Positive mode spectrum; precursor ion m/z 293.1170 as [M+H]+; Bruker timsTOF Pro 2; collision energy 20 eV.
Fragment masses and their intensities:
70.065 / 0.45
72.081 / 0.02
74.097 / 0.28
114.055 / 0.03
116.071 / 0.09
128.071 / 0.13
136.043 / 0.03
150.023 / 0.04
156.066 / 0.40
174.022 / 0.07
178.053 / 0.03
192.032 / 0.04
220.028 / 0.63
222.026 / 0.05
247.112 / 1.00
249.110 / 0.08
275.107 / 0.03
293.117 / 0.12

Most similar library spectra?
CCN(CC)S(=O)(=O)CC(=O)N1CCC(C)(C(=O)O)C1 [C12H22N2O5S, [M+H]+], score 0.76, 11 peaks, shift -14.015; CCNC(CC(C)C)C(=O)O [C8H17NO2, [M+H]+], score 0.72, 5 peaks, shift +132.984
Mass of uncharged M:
292.1093
Assigned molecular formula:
C11H20N2O5S
MS2 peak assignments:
247.112 C10H19N2O3S+, 220.028 C7H10NO5S+, 70.065 C4H8N+
Key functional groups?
carboxylic acid, amide, sulfonamide, pyrrolidine
Assigned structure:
CCN(CC)S(=O)(=O)CC(=O)N1CCCC1C(=O)O
Structure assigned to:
(2R)-1-[2-(diethylsulfamoyl)acetyl]pyrrolidine-2-carboxylic acid
